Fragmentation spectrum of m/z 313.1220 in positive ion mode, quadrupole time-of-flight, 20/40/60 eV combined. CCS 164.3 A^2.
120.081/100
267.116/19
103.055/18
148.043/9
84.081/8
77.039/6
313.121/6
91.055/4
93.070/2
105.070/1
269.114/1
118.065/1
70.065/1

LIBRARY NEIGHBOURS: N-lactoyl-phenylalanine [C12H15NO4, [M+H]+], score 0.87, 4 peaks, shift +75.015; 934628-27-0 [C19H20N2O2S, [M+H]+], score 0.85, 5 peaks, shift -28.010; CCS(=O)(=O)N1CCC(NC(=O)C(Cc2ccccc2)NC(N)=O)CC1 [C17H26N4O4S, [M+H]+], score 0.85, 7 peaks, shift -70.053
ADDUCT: [M+H]+
CANDIDATE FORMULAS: C14H20N2O4S (+1.1 ppm), C11H21FN2O5S (-2.6 ppm), C12H19F3N2O2S (+8.9 ppm); 51 CHNOPSFCl formulas within 10 ppm
FORMULA: C14H20N2O4S
FRAGMENTS: 267.116 C13H19N2O2S+; 148.043 C5H10NO2S+; 120.081 C8H10N+; 103.055 C8H7+; 91.055 C7H7+; 84.081 C5H10N+; 77.039 C6H5+
DIAGNOSTIC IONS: 120.081 = phenylalanine immonium; 91.055 = benzyl/tropylium; 77.039 = phenyl
RDBE: 6
GROUPS: carboxylic acid, sulfonamide, benzene ring, pyrrolidine
SMILES: CC1CCCN1S(=O)(=O)NC(Cc1ccccc1)C(=O)O
NAME: (2R)-2-{[(2-methylpyrrolidin-1-yl)sulfonyl]amino}-3-phenylpropanoic acid
